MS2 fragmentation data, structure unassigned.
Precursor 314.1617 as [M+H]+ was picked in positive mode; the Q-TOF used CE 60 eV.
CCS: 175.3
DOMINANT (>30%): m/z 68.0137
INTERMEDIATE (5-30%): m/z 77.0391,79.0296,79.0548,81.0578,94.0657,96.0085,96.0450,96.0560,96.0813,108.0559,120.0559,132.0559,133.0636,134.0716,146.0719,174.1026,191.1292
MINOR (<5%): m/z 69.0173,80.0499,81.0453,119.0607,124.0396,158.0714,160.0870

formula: C16H19N5O2
smiles: CCc1nocc1C(=O)N1CC2CCC(C1)N2c1ncccn1
name: 3-(3-ethyl-1,2-oxazole-4-carbonyl)-8-(pyrimidin-2-yl)-3,8-diazabicyclo[3.2.1]octane
